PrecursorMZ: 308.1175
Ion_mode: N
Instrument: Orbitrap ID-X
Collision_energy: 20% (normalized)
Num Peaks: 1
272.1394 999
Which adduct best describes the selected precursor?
[M+Cl]-
Neutral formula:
C15H19N3O2
Formula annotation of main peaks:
272.1394 C15H18N3O2-
What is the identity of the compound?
Mavacamten
Compound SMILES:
N(c1cc(=O)n(C(C)C)c(=O)[nH]1)C(C)c1ccccc1
